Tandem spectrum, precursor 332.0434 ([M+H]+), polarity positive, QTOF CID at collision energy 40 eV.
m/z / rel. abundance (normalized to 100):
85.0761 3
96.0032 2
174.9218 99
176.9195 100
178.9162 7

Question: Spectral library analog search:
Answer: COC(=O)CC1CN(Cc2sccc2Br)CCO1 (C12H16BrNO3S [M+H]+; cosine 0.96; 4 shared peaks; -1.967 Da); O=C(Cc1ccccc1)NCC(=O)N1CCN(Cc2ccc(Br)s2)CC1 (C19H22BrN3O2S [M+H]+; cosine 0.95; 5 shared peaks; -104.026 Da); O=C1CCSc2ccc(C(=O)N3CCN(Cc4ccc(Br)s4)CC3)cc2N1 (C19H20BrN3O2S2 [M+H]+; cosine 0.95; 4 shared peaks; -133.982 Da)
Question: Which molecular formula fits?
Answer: C12H18BrN3OS
Question: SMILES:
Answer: CCNC(=O)N1CCC(NCc2sccc2Br)C1
